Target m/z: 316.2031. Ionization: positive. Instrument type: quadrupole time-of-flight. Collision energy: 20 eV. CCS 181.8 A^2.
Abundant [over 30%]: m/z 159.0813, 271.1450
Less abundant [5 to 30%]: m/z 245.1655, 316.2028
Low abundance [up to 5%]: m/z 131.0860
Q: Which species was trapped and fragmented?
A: [M+H]+
Q: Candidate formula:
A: C18H25N3O2
Q: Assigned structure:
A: CCNC(=O)N1CCC(NC(=O)c2ccc(C)c3c2CCC3)C1
